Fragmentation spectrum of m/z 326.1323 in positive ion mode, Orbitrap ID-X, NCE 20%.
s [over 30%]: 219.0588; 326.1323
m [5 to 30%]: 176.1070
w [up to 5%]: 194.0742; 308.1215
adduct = [M+H]+
candidate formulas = C18H19N3OS (+0.4 ppm), C13H22F2NO4P (-1.3 ppm), C7H19ClF3N7O2 (+2.9 ppm), C15H17F6N (-4.6 ppm); 21 CHNOPSFCl formulas within 5 ppm
formula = C18H19N3OS
fragments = 219.0588 C11H11N2OS+
smiles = c1(C)ccc(NC(=O)CSc2nc3ccccc3n2CC)cc1
